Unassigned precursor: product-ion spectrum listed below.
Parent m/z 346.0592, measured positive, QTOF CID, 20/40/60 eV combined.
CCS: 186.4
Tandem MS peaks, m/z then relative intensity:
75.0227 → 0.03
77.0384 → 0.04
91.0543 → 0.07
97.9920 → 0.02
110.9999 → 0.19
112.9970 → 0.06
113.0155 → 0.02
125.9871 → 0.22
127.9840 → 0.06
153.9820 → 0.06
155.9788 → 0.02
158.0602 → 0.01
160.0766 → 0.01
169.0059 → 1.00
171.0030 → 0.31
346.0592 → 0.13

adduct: [M+H]+
formula: C16H12ClN3O4
groups: amide; methoxy; benzene ring; aryl chloride
smiles: c1(Cl)ccc(OC)c(C(=O)Nc2cccc(-c3noc(=O)[nH]3)c2)c1
name: 5-chloro-2-methoxy-N-[3-(5-oxo-4,5-dihydro-1,2,4-oxadiazol-3-yl)phenyl]benzamide
